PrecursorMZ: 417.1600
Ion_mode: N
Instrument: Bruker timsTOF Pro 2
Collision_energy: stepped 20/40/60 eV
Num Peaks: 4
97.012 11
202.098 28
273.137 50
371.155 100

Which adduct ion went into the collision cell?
[M+HCOO]-
Write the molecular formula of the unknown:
C19H24N4O2S
Can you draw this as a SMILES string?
CCNC(=O)c1ccc(N2CCC(NC(=O)c3ccc(C)s3)CC2)nc1
